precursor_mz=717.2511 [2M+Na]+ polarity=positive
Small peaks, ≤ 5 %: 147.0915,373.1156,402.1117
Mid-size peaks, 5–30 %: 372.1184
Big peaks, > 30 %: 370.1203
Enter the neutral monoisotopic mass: 347.1304. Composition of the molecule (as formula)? C17H21N3O3S. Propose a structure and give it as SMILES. O=S(=O)(Nc1nnc(CC2CCCC2)o1)c1ccc2c(c1)CCC2. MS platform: Bruker timsTOF Pro 2. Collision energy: 40 eV. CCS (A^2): 276.7.
